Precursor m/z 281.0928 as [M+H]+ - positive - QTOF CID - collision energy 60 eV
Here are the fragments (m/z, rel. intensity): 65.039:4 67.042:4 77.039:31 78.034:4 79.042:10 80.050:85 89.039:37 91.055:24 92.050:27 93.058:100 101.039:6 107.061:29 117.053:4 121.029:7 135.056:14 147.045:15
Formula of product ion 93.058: C6H7N+. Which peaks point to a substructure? 77.039 = phenyl. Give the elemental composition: C16H12N2O3. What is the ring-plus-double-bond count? 12. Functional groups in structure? amide; benzene ring; pyridine. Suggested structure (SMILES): O=C(NCc1ccncc1)c1cc(=O)c2ccccc2o1.
